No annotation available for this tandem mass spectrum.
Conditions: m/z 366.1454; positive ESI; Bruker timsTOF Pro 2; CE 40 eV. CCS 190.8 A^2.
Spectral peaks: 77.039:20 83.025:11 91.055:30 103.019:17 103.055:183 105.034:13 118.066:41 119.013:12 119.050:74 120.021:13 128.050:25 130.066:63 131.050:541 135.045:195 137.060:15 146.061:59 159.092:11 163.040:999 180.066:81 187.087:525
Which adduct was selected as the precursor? [M+H]+. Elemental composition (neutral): C20H19N3O4. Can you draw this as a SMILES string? c1ccc(C(=O)OC)cc1C(=O)NC(Cc1nc(C)no1)c1ccccc1.
